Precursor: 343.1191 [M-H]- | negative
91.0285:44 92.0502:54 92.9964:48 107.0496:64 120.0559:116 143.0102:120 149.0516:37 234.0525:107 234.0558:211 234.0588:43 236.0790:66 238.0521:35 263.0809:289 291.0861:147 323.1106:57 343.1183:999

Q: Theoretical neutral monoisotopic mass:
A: 344.1260
Q: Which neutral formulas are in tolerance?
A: C15H16F4N4O (+1.0 ppm), C13H26Cl2N2O4 (-1.7 ppm), C14H29ClO3S2 (+5.0 ppm), C12H20F4N4OS (-8.8 ppm); 76 CHNOPSFCl formulas within 10 ppm
Q: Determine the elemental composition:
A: C15H16F4N4O
Q: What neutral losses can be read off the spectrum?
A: FH (hydrogen fluoride) to 323.1106
Q: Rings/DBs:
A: 8
Q: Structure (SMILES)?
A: COC1CN(Cc2cc(C(F)(F)F)ccc2F)CC1c1c[nH]nn1
Q: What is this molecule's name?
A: 4-[(3S,4S)-1-{[2-fluoro-5-(trifluoromethyl)phenyl]methyl}-4-methoxypyrrolidin-3-yl]-1H-1,2,3-triazole
Q: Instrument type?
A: Bruker timsTOF Pro 2
Q: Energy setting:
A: stepped 20/40/60 eV
Q: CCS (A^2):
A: 181.4
